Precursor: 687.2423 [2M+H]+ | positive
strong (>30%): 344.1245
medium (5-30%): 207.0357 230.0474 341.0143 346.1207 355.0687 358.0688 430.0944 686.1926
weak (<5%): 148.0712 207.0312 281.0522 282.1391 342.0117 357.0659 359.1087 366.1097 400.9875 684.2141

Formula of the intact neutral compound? C12H20F3N3O3S
Please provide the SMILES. O=C(C1CCCN1S(=O)(=O)CCC(F)(F)F)N1CCNCC1
Which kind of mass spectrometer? Bruker timsTOF Pro 2
CE: stepped 20/40/60 eV
CCS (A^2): 237.6
